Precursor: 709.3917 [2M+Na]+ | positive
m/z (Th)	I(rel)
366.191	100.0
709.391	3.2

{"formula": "C18H25N5O2", "instrument": "Bruker timsTOF Pro 2", "collision_energy": "stepped 20/40/60 eV", "ccs": "274.9"}
